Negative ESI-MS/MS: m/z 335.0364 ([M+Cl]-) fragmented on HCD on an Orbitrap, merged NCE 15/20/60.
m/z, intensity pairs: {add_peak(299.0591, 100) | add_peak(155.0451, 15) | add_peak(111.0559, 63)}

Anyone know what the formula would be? C13H14ClFN2O3
Groups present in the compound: carboxylic acid; lactam; tertiary amine; benzene ring; piperazine; aryl fluoride; aryl chloride
Structure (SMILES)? O=C(O)CC1C(=O)NCCN1Cc1ccc(F)cc1Cl
